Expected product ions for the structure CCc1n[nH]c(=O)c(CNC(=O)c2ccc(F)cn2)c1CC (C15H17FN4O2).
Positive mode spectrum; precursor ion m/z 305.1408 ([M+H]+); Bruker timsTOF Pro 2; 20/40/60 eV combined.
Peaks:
low abundance	149.072, 92.050, 82.066, 94.066, 110.060, 124.020 [C6H3FNO+], 287.131 [C15H16FN4O+]
less abundant	137.108 [C8H13N2+], 96.025 [C5H3FN+], 109.077 [C6H9N2+]
abundant	165.103, 305.142 [C15H18FN4O2+]
Collision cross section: 168.0
